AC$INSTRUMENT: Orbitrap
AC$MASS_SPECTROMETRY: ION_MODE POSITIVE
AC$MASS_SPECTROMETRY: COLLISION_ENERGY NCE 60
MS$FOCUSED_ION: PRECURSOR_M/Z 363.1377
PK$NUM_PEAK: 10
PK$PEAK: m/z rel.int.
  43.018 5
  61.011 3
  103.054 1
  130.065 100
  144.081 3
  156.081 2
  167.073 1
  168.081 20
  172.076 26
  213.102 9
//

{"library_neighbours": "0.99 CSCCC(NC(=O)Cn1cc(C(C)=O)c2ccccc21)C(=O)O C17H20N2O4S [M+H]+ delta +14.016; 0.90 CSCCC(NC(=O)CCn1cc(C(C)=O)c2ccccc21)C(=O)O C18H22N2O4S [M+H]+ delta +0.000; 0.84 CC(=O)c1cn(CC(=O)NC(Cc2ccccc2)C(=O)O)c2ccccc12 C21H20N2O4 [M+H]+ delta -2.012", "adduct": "[M+H]+", "formula": "C18H22N2O4S", "fragments": "213.102 C13H13N2O+; 172.076 C11H10NO+; 144.081 C10H10N+; 130.065 C9H8N+; 43.018 C2H3O+", "groups": "ester, amide, ketone, methoxy, thioether, benzene ring, indole", "smiles": "COC(=O)C(CCSC)NC(=O)Cn1cc(C(C)=O)c2ccccc21"}
